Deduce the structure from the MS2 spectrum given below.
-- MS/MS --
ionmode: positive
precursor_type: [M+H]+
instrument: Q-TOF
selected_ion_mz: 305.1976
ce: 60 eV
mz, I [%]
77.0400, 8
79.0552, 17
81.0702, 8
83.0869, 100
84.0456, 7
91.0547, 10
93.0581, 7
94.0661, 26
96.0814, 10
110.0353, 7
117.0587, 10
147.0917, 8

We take [M+H]+, so the intact neutral weighs 305.1976 - 1.0073 = 304.1903 Da.
12 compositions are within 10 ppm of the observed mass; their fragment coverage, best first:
C16H24N4O2 +1.3 ppm, 100%
C9H21FN10O +6.4 ppm, 96%
C14H23F3N4 +9.3 ppm, 93%
C9H24N10S -0.9 ppm, 89%
C13H25FN4O3 -2.5 ppm, 88%
Highest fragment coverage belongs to C16H24N4O2, which deviates by +1.3 ppm and has RDBE 7.
Fragment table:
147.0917 C9H11N2+, loss of C7H14N2O2
96.0814 C6H10N+, loss of C10H15N3O2
94.0661 C6H8N+, loss of C10H17N3O2
83.0869 C6H11+, loss of C10H14N4O2
81.0702 C6H9+, loss of C10H16N4O2
79.0552 C6H7+, loss of C10H18N4O2
77.0400 C6H5+, loss of C10H20N4O2
With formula C16H24N4O2, the structure that explains the spectrum is Cc1c(C(=O)N2CC(O)C3(CC3)C2)nnn1CC1CCCC1.
